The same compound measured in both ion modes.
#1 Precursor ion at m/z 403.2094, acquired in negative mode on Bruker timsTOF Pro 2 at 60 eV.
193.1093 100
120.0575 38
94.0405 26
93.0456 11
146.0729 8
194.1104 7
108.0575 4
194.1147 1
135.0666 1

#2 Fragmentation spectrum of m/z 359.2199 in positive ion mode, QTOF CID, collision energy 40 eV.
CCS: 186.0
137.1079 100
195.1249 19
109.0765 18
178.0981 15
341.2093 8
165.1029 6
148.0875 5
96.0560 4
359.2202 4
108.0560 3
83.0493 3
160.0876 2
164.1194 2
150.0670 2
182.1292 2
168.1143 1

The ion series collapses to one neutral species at 358.2112 from 403.2094 as [M+HCOO]-, 358.2126 from 359.2199 as [M+H]+.
Formula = C18H26N6O2
Fragments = from the [M+HCOO]- precursor, 193.1093 C9H13N4O-; 146.0729 C8H8N3-; 120.0575 C6H6N3-; 94.0405 C4H4N3-; 93.0456 C5H5N2-
Smiles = CCn1nc(C)c(CC(=O)NC2CCOCC2Nc2ccncn2)c1C
Name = 2-(1-ethyl-3,5-dimethyl-1H-pyrazol-4-yl)-N-[(3S,4S)-3-[(pyrimidin-4-yl)amino]oxan-4-yl]acetamide
